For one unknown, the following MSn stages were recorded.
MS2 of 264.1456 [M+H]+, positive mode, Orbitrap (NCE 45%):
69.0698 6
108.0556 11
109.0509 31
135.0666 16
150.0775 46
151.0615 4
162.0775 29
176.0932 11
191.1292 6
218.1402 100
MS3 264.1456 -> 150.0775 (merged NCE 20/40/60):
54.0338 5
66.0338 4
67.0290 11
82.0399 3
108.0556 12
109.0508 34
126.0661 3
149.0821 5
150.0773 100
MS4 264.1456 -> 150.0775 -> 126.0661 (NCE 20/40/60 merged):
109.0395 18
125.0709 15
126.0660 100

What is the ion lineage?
C12H18N5O2+ -(C6H10O2)-> C6H8N5+
Molecular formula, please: C12H17N5O2
Suggested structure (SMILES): CCCCC(Nc1cc(C)nc2ncnn12)C(=O)O
